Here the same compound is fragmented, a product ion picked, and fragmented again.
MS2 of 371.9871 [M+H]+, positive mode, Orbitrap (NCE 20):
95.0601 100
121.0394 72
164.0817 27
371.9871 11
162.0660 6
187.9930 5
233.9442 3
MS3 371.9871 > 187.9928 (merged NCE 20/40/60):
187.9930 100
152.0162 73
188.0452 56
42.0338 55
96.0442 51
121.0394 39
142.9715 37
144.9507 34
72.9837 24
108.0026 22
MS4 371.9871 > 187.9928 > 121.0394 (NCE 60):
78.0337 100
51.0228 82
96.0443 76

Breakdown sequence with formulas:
C13H11ClN3O4S2+ -(C6H4N2O3S)-> C7H7ClNOS+
1. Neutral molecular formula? C13H10ClN3O4S2
2. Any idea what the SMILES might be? CN1C(C(=O)Nc2ccccn2)=C(O)c2sc(Cl)cc2S1(=O)=O
3. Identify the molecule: Lornoxicam
